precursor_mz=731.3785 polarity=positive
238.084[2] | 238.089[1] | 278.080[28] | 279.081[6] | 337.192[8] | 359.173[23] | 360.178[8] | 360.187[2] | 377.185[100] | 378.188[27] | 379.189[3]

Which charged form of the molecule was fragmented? [2M+Na]+
What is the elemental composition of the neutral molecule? C21H26N2O3
Annotate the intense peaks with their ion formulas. 359.173 C21H24N2NaO2+, 337.192 C21H25N2O2+
Count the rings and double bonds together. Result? 10
Detected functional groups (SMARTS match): amide, alcohol, benzene ring
Identify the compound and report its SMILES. CCN(CC(C)(C)O)C(=O)c1ccc(C)c(NC(=O)c2ccccc2)c1
MS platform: Bruker timsTOF Pro 2
CE: 60 eV
CCS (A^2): 270.4
